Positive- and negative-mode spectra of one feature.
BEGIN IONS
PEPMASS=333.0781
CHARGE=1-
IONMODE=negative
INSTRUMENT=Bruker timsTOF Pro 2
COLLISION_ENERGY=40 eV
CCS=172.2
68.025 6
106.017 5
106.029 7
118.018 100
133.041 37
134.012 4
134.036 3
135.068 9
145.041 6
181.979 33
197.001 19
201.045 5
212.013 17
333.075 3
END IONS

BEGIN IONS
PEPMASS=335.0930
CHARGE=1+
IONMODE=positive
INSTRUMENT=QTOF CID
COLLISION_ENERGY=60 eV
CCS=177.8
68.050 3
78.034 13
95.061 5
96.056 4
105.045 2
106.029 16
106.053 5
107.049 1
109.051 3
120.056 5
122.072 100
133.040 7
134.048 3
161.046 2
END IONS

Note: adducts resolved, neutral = 334.0854 from 333.0781 as [M-H]-, 334.0857 from 335.0930 as [M+H]+.
formula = C13H14N6O3S
fragments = from the [M+H]+ precursor, 133.040 C7H5N2O+; 122.072 C6H8N3+; 120.056 C6H6N3+; 106.053 C6H6N2+; 95.061 C5H7N2+
smiles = Cc1noc2ncc(S(=O)(=O)NC3CCCn4ncnc43)cc12
name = 3-methyl-N-{5H,6H,7H,8H-[1,2,4]triazolo[1,5-a]pyridin-8-yl}-[1,2]oxazolo[5,4-b]pyridine-5-sulfonamide
